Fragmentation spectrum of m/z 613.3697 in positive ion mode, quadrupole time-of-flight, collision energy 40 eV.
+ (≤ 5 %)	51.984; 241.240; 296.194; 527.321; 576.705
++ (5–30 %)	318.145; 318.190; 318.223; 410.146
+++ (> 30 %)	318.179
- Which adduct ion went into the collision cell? [2M+Na]+
- Which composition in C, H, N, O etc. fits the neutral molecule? C15H25N3O3
- Annotated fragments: 318.179 C15H25N3NaO3+
